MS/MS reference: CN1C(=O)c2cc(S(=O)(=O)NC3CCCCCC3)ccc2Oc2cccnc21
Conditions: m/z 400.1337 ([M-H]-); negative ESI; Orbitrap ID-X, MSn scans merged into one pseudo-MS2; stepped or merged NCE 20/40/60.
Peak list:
30-100% at m/z 121.066,198.067,400.133 [C20H22N3O4S-].
5-30% at m/z 63.962 [O2S-],106.042 [C7H6O-],132.033 [C7H4N2O-],147.056,183.044,200.005 [C10H4N2OS-],215.029 [C11H7N2OS-],239.070,243.023 [C12H7N2O2S-],332.131.
0-5% at m/z 64.970 [HO2S-],172.010,197.036,225.066 [C13H9N2O2-],238.062,244.031 [C12H8N2O2S-],272.025 [C13H8N2O3S-].
